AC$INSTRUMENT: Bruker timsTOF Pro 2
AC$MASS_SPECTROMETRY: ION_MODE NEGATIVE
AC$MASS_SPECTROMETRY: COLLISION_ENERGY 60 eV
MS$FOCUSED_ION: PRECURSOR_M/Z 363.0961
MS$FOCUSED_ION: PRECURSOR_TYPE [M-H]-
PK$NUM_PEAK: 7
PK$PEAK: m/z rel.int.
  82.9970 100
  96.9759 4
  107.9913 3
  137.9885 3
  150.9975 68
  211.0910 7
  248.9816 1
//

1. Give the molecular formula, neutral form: C16H20N4O2S2
2. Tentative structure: CCN1CCN(C(=O)Cc2csc(NC(=O)c3cccs3)n2)CC1
3. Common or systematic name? N-{4-[2-(4-ethylpiperazin-1-yl)-2-oxoethyl]-1,3-thiazol-2-yl}thiophene-2-carboxamide
